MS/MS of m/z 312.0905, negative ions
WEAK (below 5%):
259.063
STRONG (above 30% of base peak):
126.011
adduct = [M-H]-
candidate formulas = C8H17F5N3O2P (-0.2 ppm), C15H12FN5O2 (+0.9 ppm), C17H16ClN3O (-1.3 ppm), C14H19NO5S (-2.0 ppm); 20 CHNOPSFCl formulas within 5 ppm
formula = C17H16ClN3O
groups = nitrile, urea, benzene ring, aryl chloride
name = 1-benzyl-3-(4-chlorophenyl)-1-(2-cyanoethyl)urea
smiles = C(C#N)CN(Cc1ccccc1)C(=O)Nc1ccc(Cl)cc1
instrument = Orbitrap ID-X
collision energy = NCE 20%
